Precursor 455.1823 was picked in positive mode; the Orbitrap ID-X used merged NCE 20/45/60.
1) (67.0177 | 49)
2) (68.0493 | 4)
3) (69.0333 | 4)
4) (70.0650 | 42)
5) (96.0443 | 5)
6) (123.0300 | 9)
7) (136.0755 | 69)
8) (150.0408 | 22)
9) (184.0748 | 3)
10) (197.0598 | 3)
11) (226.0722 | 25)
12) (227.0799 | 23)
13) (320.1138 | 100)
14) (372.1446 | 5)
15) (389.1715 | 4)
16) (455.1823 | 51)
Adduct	[M+H]+
Formula	C25H22N6O3
Precursor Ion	C25H23N6O3+
Fragments	372.1446 C21H18N5O2+; 320.1138 C17H14N5O2+; 226.0722 C11H8N5O+; 150.0408 C5H4N5O+; 136.0755 C8H10NO+; 96.0443 C5H6NO+; 70.0650 C4H8N+; 67.0177 C4H3O+
Smiles	CC#CC(=O)N1CCC(n2c(=O)n(-c3ccc(Oc4ccccc4)cc3)c3c(N)ncnc32)C1
Name	Tirabrutinib
